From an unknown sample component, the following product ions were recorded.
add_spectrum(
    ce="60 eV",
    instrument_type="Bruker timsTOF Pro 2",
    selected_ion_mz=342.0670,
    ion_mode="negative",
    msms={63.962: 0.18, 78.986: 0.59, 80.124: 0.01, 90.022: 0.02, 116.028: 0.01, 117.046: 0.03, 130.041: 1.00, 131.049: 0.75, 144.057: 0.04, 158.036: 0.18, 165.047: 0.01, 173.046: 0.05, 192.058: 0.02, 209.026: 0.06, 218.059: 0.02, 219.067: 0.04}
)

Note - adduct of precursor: [M-H]-. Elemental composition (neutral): C15H13N5O3S. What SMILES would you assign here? Cn1cc(C#N)cc1-c1nc(-c2ccc(NS(C)(=O)=O)cc2)no1.
